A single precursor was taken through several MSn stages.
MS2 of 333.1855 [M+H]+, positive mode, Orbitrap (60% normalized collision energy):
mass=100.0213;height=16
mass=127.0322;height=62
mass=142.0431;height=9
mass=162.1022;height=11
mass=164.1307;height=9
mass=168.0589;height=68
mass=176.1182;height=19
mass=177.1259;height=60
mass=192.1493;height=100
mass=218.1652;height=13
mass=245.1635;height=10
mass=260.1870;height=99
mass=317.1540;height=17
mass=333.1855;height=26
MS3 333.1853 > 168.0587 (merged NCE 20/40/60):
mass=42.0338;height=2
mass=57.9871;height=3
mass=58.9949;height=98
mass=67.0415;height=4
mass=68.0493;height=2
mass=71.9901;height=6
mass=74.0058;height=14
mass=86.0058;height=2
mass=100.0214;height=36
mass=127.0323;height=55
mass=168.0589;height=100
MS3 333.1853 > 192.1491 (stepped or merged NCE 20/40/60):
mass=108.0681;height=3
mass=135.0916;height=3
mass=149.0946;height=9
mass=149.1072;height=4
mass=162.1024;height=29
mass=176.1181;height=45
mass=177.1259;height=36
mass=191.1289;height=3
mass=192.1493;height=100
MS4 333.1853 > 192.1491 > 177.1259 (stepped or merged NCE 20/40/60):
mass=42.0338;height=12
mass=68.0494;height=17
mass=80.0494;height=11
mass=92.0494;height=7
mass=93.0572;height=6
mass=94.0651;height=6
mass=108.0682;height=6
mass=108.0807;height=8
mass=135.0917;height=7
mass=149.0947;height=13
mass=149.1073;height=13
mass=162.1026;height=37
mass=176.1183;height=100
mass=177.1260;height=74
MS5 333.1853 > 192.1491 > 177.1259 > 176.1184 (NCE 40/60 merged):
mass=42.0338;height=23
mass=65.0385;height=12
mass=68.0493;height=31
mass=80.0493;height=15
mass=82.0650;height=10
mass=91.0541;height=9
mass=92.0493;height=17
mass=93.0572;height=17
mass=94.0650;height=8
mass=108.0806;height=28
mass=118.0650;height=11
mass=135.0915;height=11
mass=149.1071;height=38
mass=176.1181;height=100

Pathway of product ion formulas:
C16H25N6S+ -(C9H15N3)-> C7H10N3S+
C16H25N6S+ -(C5H7N3S)-> C11H18N3+ -(CH3)-> C10H15N3+ -(H)-> C10H14N3+
1. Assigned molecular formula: C16H24N6S
2. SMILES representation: s1nc(C)nc1N1CCN(c2cc(C(C)(C)C)nc(C)n2)CC1
3. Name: 4-tert-butyl-2-methyl-6-[4-(3-methyl-1,2,4-thiadiazol-5-yl)piperazin-1-yl]pyrimidine
